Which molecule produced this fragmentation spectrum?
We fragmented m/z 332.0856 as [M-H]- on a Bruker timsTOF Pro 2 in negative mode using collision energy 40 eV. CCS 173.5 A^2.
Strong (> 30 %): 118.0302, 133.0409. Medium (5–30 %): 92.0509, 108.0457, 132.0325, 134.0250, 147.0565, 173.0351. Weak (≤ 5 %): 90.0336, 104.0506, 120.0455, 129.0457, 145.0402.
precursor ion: C16H12F2N3O3-
formula: C16H13F2N3O3
groups: amide, nitrile, benzene ring, pyridine
smiles: Cc1ccn(CC(=O)Nc2ccccc2OC(F)F)c(=O)c1C#N
